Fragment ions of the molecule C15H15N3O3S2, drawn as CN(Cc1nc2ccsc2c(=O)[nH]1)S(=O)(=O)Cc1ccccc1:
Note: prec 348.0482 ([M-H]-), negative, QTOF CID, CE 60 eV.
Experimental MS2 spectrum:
S [over 30%]: 81.9761, 107.9916, 164.0048, 194.0400 | M [5 to 30%]: 121.9932, 149.9891, 150.9970, 165.0122 | W [up to 5%]: 63.9624
